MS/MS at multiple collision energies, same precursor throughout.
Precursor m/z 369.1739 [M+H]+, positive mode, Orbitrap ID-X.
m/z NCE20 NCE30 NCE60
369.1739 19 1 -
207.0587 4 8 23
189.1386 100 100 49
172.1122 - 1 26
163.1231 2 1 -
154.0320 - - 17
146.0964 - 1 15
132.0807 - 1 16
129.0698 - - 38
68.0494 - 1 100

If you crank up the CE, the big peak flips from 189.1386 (C12H17N2+) to 68.0494 (C4H6N+).
Note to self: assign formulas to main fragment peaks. 207.0587 C10H11N2OS+; 189.1386 C12H17N2+; 172.1122 C12H14N+; 146.0964 C10H12N+; 132.0807 C9H10N+; 129.0698 C10H9+; 68.0494 C4H6N+
MolecularFormula: C20H24N4OS
What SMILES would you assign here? Cc1sc2nc(C(C)N3CC(N)C(c4ccccc4)C3)[nH]c(=O)c2c1C
